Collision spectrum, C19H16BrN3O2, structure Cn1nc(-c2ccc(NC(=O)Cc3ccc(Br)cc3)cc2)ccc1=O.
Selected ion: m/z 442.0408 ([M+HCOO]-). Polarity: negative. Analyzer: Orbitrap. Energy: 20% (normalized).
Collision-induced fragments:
(396.0352 999) [C19H15BrN3O2-], (168.9650 181) [C7H6Br-], (78.9182 94) [Br-]
